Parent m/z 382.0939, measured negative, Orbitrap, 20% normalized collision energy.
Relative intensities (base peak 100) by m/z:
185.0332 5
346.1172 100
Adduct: [M+Cl]-
Formula: C18H16F3N3O
Fragments: 346.1172 C18H15F3N3O-, 185.0332 C8H4F3N2-
Groups: amide; benzene ring; imidazole; trifluoromethyl
Smiles: Cc1cc(C)cc(NC(=O)Cn2c(C(F)(F)F)nc3ccccc32)c1
